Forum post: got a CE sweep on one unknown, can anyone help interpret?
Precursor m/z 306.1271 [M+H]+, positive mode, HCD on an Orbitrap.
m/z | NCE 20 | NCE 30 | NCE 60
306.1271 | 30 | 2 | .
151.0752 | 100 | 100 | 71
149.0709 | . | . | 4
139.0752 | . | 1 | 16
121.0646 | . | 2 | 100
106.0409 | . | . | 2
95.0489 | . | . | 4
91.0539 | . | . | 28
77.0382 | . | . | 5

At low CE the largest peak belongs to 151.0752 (C9H11O2+); by high CE, 121.0646 (C8H9O+) is largest.
fragments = 151.0752 C9H11O2+; 139.0752 C8H11O2+; 121.0646 C8H9O+; 91.0539 C7H7+
formula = C15H19N3O2S
smiles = N(Cc1ccc(OC)cc1OC)c1nc(SC)ncc1C
